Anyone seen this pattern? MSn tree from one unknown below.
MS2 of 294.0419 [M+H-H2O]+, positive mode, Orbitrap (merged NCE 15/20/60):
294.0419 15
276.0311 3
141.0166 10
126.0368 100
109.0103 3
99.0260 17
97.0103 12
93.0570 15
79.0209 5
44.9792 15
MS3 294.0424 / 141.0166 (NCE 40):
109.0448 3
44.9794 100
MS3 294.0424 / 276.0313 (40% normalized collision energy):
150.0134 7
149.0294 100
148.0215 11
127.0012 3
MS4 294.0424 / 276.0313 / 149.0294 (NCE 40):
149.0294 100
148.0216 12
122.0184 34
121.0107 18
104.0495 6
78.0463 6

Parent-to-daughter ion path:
C14H13FNOS2+, minus C7H7NOS gives C7H6FS+
C14H13FNOS2+, minus H2O gives C14H11FNS2+, minus C6H4FS gives C8H7NS+
{"formula": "C14H14FNO2S2", "smiles": "O=C(CSc1ccc(F)cc1)NCC(O)c1ccsc1"}
